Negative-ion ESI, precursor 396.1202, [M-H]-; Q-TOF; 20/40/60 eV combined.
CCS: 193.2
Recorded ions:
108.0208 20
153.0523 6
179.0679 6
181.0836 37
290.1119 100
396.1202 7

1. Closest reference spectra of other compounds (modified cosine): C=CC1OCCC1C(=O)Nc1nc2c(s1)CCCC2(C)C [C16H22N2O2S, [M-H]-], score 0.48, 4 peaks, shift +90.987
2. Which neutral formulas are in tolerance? C18H21F2N3O3S (+0.8 ppm), C23H21ClFNO2 (+7.5 ppm), C13H19ClF3N7O2 (+8.5 ppm); 142 CHNOPSFCl formulas within 10 ppm
3. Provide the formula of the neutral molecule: C18H21F2N3O3S
4. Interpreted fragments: 290.1119 C15H14F2N3O-; 181.0836 C11H11F2-; 179.0679 C11H9F2-; 153.0523 C9H7F2-; 108.0208 C4H2N3O-
5. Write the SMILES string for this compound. CS(=O)(=O)CCn1ccc(NC(=O)C2(c3cc(F)cc(F)c3)CCCC2)n1
